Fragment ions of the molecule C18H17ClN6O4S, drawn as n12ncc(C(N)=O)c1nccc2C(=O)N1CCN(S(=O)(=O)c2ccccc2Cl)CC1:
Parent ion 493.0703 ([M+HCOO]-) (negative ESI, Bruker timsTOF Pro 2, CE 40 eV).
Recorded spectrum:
109.040 8 C5H5N2O-
118.031 8
118.041 11 C6H4N3-
135.029 4
189.077 5
200.071 7
259.000 6
259.031 14
259.036 18
343.087 5
449.080 100 C18H18ClN6O4S-
Ion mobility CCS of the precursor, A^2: 209.2
